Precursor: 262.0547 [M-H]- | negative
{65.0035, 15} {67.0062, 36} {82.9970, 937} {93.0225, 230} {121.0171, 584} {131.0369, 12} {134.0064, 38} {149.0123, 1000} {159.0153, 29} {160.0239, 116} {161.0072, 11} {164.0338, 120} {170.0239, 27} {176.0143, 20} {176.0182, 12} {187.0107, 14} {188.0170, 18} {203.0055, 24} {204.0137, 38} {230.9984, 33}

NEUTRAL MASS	263.0616
FORMULA	C13H13NO3S
FRAGMENTS	204.0137 C10H6NO2S-; 164.0338 C8H6NO3-; 82.9970 C4H3S-
SMILES	COc1cc(NC(=O)c2ccsc2)cc(OC)c1
INSTRUMENT	Bruker timsTOF Pro 2
COLLISION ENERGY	60 eV
CCS	163.2
